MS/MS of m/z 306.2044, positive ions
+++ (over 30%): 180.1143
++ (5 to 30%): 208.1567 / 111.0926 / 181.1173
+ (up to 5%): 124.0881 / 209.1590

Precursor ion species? [M+H]+
Formulas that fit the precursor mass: C16H26F3NO (+1.6 ppm), C14H23N7O (+2.3 ppm), C14H31N3S2 (+3.9 ppm), C9H23F4N7 (+6.6 ppm); 13 CHNOPSFCl formulas within 10 ppm
Deduce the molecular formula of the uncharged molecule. C14H23N7O
Annotated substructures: tertiary amine, pyrrolidine
Which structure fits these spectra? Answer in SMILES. CCCCn1nnnc1CN1CCCC1c1noc(CC)n1
Which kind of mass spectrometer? Bruker timsTOF Pro 2
CE: 20 eV
